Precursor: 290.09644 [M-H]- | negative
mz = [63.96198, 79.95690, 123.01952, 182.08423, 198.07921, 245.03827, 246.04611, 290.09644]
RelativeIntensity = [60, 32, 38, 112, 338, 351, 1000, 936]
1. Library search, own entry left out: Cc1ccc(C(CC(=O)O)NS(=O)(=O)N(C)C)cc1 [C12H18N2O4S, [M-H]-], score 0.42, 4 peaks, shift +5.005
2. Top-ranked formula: C14H17N3O2S
3. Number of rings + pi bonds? 8
4. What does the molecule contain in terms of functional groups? sulfonamide, benzene ring, pyridine
5. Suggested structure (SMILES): CN(C)S(=O)(=O)c1ccc(NCc2ccccc2)nc1
6. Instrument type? Orbitrap ID-X
7. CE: NCE 30%
